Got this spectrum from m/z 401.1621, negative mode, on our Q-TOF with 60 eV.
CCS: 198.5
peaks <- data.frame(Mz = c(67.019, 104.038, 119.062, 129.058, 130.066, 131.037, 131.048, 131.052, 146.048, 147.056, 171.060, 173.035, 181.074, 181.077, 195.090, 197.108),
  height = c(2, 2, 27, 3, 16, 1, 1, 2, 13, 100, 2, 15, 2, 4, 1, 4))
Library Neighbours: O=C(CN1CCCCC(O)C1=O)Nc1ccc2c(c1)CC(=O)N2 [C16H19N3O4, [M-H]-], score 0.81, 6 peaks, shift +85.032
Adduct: [M-H]-
Formula: C23H22N4O3
Rdbe: 15
Smiles: Cc1ccccc1-n1nccc1C1OCCC1C(=O)Nc1ccc2c(c1)CC(=O)N2
